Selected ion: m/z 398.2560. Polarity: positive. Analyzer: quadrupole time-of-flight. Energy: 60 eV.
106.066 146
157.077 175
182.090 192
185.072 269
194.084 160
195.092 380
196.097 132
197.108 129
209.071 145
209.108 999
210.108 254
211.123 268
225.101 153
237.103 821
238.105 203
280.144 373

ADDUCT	[M+H]+
FORMULA	C22H31N5O2
GROUPS	amide; tertiary amine; benzene ring; piperidine; pyrazole
SMILES	CCNC(=O)c1cn(-c2ccccc2)nc1C1CCCN(C(C)C(=O)N(C)C)C1
NAME	3-{1-[1-(dimethylcarbamoyl)ethyl]piperidin-3-yl}-N-ethyl-1-phenyl-1H-pyrazole-4-carboxamide
